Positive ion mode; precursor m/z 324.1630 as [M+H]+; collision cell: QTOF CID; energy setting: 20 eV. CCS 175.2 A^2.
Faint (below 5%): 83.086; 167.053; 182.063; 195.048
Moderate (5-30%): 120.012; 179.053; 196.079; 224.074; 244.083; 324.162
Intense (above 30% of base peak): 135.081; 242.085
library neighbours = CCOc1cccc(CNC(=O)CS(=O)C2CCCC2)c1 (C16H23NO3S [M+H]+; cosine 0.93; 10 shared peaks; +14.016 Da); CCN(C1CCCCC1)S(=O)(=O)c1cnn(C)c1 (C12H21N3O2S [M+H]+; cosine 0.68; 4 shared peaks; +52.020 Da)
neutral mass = 323.1555
candidate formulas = C17H25NO3S (+0.6 ppm), C18H18FN5 (+3.4 ppm), C16H28Cl2FN (-7.9 ppm), C15H24F3NOS (+8.2 ppm), C9H22ClN9O2 (-8.6 ppm); 27 CHNOPSFCl formulas within 10 ppm
formula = C17H25NO3S
precursor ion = C17H26NO3S+
name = 2-(cyclohexanesulfinyl)-N-[(3-ethoxyphenyl)methyl]acetamide
smiles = O=S(CC(=O)NCc1cccc(OCC)c1)C1CCCCC1
